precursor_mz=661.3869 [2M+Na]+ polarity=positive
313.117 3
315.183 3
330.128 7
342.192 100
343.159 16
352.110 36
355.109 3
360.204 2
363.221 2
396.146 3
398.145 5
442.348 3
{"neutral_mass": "319.2008", "formula": "C16H25N5O2", "rdbe": "7", "instrument": "Bruker timsTOF Pro 2", "collision_energy": "40 eV", "ccs": "254.5"}
